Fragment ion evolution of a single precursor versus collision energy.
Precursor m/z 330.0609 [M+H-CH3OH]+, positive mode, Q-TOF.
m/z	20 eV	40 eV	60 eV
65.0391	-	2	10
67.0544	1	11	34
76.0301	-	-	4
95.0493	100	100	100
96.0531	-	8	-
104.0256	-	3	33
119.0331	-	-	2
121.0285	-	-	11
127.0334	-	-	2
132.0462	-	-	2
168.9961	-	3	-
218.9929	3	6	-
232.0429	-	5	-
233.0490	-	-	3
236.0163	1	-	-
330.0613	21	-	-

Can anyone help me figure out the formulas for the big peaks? 121.0285 C7H5O2+, 104.0256 C7H4O+, 95.0493 C6H7O+, 67.0544 C5H7+
What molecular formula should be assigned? C15H17F2NO5S
What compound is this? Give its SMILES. c1(C(=O)NC2CCCC2C(=O)OC)ccc(S(=O)(=O)C(F)F)cc1
